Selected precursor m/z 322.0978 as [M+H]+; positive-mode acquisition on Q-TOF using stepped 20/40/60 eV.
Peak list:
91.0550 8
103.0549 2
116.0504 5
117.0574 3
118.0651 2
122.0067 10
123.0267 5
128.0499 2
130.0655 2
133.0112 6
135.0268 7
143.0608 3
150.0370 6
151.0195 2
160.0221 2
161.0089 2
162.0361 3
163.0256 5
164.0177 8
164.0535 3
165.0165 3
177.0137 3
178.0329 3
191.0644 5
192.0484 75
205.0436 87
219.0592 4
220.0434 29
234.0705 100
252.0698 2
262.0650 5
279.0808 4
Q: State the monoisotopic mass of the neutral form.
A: 321.0896
Q: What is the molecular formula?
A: C13H15N5O3S
Q: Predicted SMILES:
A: N(C(=O)Cn1cnnn1)c1sc2c(c1C(=O)OC)CCCC2
Q: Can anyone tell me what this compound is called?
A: methyl 2-[2-(1H-1,2,3,4-tetrazol-1-yl)acetamido]-4,5,6,7-tetrahydro-1-benzothiophene-3-carboxylate
